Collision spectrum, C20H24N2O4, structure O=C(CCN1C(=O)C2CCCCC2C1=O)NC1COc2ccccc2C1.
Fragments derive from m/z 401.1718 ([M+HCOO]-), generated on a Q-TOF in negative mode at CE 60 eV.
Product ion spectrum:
strong (>30%): 152.0719 [C8H10NO2-]
medium (5-30%): 106.0655 [C7H8N-] 124.0757 [C7H10NO-] 162.0916 [C10H12NO-]
